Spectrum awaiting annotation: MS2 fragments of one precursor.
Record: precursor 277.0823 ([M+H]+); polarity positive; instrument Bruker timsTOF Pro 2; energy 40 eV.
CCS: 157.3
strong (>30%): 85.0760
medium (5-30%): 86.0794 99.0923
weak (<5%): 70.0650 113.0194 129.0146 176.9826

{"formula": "C11H14F2N2O2S", "smiles": "CC1CN(S(=O)(=O)c2ccc(F)cc2F)CCN1"}
